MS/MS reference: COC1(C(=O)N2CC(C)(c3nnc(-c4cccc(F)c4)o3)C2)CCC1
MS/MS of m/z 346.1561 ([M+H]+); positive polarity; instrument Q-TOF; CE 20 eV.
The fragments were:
(314.1311 m/z, 100) [C17H17FN3O2+] | (205.0780 m/z, 42) [C11H10FN2O+] | (234.1045 m/z, 35) [C12H13FN3O+] | (346.1576 m/z, 21) [C18H21FN3O3+] | (110.0612 m/z, 19) | (85.0662 m/z, 17) [C5H9O+] | (286.1356 m/z, 8) [C16H17FN3O+] | (273.1045 m/z, 4) | (113.0609 m/z, 3) [C6H9O2+]
Ion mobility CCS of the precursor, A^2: 185.8
